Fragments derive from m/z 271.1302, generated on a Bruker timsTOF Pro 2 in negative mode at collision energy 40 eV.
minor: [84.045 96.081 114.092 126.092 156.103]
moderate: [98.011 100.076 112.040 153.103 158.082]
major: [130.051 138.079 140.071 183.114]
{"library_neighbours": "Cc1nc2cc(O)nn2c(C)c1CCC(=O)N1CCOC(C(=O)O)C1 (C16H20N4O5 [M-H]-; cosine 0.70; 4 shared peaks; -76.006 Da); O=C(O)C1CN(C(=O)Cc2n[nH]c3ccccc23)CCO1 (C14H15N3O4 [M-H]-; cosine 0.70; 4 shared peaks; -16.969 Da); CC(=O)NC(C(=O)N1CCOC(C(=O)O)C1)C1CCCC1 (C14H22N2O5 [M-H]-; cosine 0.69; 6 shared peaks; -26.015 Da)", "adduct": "[M-H]-", "formula": "C12H20N2O5", "precursor_ion": "C12H19N2O5-", "smiles": "CC(C)(C)C(=O)NCC(=O)N1CCOC(C(=O)O)C1", "name": "4-[2-(2,2-dimethylpropanamido)acetyl]morpholine-2-carboxylic acid"}
